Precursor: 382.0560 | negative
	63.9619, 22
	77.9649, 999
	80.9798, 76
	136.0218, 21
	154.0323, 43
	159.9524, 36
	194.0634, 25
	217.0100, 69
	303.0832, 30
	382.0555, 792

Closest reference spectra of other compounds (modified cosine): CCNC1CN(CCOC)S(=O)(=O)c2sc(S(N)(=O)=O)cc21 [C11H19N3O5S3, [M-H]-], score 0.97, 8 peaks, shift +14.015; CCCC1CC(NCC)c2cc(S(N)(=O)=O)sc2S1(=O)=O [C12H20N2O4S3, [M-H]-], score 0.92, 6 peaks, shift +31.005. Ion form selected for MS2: [M-H]-. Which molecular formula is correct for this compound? C12H21N3O5S3. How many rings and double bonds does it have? 4. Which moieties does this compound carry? methoxy, secondary amine, sulfonamide, thiophene. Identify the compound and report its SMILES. c1(S(N)(=O)=O)cc2c(s1)S(=O)(=O)N(CCCOC)CC2NCC. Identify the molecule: Brinzolamide. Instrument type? Orbitrap ID-X. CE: merged NCE 20/45/60.
